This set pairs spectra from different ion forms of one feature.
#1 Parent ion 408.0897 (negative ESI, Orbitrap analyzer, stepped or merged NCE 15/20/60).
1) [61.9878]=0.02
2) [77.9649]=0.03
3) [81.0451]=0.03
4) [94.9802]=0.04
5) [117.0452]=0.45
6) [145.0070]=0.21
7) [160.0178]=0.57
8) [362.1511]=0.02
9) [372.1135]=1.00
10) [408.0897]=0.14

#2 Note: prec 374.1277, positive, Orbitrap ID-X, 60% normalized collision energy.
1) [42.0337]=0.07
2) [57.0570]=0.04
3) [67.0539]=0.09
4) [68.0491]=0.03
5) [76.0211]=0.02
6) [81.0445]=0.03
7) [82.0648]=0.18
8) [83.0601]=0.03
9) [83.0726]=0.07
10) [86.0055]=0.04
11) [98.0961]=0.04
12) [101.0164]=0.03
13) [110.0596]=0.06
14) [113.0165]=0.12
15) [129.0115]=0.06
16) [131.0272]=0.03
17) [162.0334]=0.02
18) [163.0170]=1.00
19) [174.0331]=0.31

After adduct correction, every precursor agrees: 373.1203 from 408.0897 as [M+Cl]-, 373.1204 from 374.1277 as [M+H]+.
1. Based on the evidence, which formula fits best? C17H19N5O3S
2. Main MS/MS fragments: from the [M+Cl]- precursor, 372.1135 C17H18N5O3S-, 145.0070 C4H5N2O2S-, 117.0452 C7H5N2-, 77.9649 NO2S-
3. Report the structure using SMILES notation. Cn1cnc(S(=O)(=O)N2CCC(C(=O)Nc3cccc(C#N)c3)CC2)c1
